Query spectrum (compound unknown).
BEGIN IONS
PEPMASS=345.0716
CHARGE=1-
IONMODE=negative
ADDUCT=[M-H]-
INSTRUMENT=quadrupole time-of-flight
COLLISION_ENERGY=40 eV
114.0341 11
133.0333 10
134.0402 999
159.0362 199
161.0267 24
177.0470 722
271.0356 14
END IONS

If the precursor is [M-H]-, then M = 345.0716 + 1.0073 = 346.0789 Da.
Elemental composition C17H15FN2O3S (+0.4 ppm, RDBE 11), picked from 109 formulas within 10 ppm.
Sub-formulas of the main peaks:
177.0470 C9H6FN2O-, loss of C8H8O2S
159.0362 C9H4FN2-, loss of C8H10O3S
134.0402 C8H5FN-, loss of C9H9NO3S
Answer: C17H15FN2O3S, COC(=O)CC(NC(=O)c1c[nH]c2ccc(F)cc12)c1cccs1
